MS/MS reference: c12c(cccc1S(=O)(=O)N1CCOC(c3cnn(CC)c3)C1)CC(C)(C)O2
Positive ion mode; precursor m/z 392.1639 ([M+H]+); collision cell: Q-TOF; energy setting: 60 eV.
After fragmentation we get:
TALL (>30%): m/z 91.0545 [C7H7+],109.0762 [C6H9N2+],119.0859 [C9H11+],123.0918 [C7H11N2+],125.0714 [C6H9N2O+],150.1029 [C8H12N3+]
MEDIUM (5-30%): m/z 107.0606 [C6H7N2+],121.0763 [C7H9N2+]
CCS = 193.8
